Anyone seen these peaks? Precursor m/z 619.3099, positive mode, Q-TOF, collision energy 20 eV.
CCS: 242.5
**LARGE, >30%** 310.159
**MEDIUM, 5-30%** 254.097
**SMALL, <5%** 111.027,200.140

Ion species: [2M+H]+. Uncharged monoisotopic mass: 309.1511. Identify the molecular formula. C15H23N3O2S. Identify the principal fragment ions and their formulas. 111.027 C6H7S+. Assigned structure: C1(=O)CC(NC(=O)NCc2ccc(C)s2)CN1C(C)(C)C.
